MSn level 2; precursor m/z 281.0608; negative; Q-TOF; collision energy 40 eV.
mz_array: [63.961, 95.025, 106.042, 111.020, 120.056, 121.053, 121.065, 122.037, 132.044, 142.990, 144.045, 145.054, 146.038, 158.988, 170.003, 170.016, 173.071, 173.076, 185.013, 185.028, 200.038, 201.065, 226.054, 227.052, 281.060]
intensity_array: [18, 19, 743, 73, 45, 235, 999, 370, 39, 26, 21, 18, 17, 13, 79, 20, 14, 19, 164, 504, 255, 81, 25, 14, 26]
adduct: [M-H]-
candidate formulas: C12H14N2O4S (+2.3 ppm), C15H13F3S (-3.3 ppm), C10H17ClFN2O2P (-6.9 ppm); 44 CHNOPSFCl formulas within 10 ppm
formula: C12H14N2O4S
fragments: 200.038 C8H10NO3S-; 185.028 C8H9O3S-; 170.003 C7H6O3S-; 121.065 C8H9O-; 106.042 C7H6O-
smiles: COc1ccc(S(=O)(=O)NCc2cocn2)c(C)c1
